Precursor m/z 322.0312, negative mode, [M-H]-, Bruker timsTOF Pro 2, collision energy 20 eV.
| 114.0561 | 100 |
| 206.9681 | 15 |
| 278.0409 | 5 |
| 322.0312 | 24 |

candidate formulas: C15H14ClNO3S (+0.6 ppm), C8H5F4N7O3 (-1.6 ppm), C11H12F3N3OS2 (+3.4 ppm); 88 CHNOPSFCl formulas within 10 ppm
formula: C15H14ClNO3S
precursor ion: C15H13ClNO3S-
neutral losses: CO2 (carbon dioxide) to 278.0409
groups: carboxylic acid, amide, benzene ring, pyrrolidine, thiophene, aryl chloride
name: 1-[2-(5-chloro-1-benzothiophen-3-yl)acetyl]pyrrolidine-2-carboxylic acid
smiles: O=C(O)C1CCCN1C(=O)Cc1csc2ccc(Cl)cc12
